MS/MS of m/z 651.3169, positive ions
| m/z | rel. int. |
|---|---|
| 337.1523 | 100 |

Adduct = [2M+Na]+
Formula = C18H22N2O3
Fragments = 337.1523 C18H22N2NaO3+
Instrument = Bruker timsTOF Pro 2
Collision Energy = 20 eV
Ccs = 236.2
